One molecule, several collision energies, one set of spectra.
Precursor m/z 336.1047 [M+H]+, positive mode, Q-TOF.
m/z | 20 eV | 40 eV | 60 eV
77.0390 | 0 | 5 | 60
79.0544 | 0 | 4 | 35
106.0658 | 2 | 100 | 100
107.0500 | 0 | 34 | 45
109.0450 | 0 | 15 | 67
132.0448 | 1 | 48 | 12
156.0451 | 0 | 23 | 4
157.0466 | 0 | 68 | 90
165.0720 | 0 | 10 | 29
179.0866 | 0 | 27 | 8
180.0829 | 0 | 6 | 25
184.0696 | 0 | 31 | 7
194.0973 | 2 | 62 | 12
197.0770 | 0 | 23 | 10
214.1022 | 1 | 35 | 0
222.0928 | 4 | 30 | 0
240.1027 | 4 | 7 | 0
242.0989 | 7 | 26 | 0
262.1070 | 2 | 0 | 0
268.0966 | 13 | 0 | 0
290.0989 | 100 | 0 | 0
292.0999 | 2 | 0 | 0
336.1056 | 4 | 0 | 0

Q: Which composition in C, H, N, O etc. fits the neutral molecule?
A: C17H15F2NO4
Q: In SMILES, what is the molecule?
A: O=C(O)Cc1cccc(NC(=O)Cc2cccc(OC(F)F)c2)c1
